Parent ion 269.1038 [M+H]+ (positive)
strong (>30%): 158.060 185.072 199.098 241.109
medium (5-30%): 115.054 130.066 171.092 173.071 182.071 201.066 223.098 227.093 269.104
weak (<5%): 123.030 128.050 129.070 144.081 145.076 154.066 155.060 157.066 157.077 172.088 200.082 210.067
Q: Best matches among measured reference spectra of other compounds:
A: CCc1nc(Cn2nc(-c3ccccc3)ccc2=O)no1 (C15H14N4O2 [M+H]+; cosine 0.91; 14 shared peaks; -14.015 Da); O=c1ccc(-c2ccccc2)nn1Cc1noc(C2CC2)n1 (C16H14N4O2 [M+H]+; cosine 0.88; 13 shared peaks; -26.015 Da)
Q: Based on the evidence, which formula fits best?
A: C14H12N4O2
Q: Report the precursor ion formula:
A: C14H13N4O2+
Q: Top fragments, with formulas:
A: 241.109 C13H13N4O+, 185.072 C11H9N2O+, 173.071 C10H9N2O+
Q: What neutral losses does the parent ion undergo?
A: CO (carbon monoxide) to 241.109
Q: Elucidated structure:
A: Cc1nc(Cn2nc(-c3ccccc3)ccc2=O)no1
Q: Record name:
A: 2-[(5-methyl-1,2,4-oxadiazol-3-yl)methyl]-6-phenyl-2,3-dihydropyridazin-3-one
Q: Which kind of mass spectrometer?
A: Bruker timsTOF Pro 2
Q: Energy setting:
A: 20 eV
Q: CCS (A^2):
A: 159.5
